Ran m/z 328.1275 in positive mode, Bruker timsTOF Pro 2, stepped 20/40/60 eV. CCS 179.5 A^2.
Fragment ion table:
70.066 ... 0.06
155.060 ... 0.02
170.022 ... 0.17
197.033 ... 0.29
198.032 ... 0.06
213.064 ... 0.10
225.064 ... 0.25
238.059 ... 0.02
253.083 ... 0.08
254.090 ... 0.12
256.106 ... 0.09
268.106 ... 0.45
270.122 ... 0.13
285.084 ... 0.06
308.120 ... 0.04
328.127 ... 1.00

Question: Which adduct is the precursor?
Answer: [M+H]+
Question: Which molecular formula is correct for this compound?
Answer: C15H16F3N3O2
Question: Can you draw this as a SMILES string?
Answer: COCC(=O)N1CCN(c2ccc(C#N)c(C(F)(F)F)c2)CC1
